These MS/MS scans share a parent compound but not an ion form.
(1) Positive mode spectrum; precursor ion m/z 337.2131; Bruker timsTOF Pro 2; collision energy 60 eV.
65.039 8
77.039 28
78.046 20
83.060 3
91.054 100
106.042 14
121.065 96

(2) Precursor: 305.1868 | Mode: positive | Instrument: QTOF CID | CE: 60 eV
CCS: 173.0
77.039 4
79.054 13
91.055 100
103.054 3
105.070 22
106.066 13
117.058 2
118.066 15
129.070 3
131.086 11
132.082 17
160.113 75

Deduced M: 336.2058 from 337.2131 as [M+H]+, 336.2057 from 305.1868 as [M+H-CH3OH]+.
1. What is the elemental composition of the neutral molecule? C18H28N2O4
2. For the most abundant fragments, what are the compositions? from the [M+H]+ precursor, 121.065 C8H9O+; 106.042 C7H6O+; 91.054 C7H7+; 78.046 C6H6+; 77.039 C6H5+
3. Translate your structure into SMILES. COc1cccc(COCC(=O)N2CCN(CC(C)(C)O)CC2)c1
